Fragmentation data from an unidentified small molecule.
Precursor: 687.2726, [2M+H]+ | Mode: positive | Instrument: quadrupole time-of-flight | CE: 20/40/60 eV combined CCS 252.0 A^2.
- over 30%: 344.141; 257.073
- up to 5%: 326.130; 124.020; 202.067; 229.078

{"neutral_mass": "343.1332", "precursor_ion": "C36H37F2N6O6+", "formula": "C18H18FN3O3", "groups": "amide; benzene ring; pyridine; morpholine; aryl fluoride", "smiles": "C1COCCN1C(=O)c1cc(NC(=O)c2ccc(F)cn2)ccc1C"}
